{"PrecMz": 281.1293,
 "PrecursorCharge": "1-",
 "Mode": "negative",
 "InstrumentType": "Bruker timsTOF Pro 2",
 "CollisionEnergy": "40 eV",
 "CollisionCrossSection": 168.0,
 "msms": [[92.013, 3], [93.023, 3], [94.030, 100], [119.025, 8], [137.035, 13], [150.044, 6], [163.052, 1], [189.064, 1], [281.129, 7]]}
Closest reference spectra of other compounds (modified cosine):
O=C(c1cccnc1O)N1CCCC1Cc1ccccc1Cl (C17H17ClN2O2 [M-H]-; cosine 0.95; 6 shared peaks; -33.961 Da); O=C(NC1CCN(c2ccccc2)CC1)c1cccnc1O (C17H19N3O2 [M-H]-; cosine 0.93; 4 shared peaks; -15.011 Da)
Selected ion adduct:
[M-H]-
If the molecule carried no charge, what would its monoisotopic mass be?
282.1368
Which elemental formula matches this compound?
C17H18N2O2
Predicted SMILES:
O=C(c1cccnc1O)N1CCCC1Cc1ccccc1
Name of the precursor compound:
3-(2-benzylpyrrolidine-1-carbonyl)pyridin-2-ol
